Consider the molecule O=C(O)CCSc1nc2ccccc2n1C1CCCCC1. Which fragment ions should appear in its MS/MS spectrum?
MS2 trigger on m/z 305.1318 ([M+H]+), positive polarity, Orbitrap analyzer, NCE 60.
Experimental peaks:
# peak_mz|Height|ion
55.0176|19|C3H3O+
55.0540|17|C4H7+
73.0280|4|C3H5O2+
83.0852|4|C6H11+
150.0246|3|C7H6N2S+
151.0323|100|C7H7N2S+
